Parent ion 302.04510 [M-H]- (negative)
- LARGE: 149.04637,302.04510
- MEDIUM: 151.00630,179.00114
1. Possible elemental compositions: C13H10ClN5O2 (+0.2 ppm), C16H11F2NOS (-1.9 ppm), C19H10FNS (+1.9 ppm), C9H11FN5O4P (-2.9 ppm), C11H9N7O2S (-4.8 ppm); 29 CHNOPSFCl formulas within 5 ppm
2. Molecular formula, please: C13H10ClN5O2
3. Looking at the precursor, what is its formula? C13H9ClN5O2-
4. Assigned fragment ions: 179.00114 C8H4ClN2O-; 151.00630 C7H4ClN2-
5. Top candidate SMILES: Cn1nccc1C(=O)Nc1nnc(-c2ccccc2Cl)o1
6. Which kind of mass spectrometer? Orbitrap ID-X
7. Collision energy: 20% (normalized)
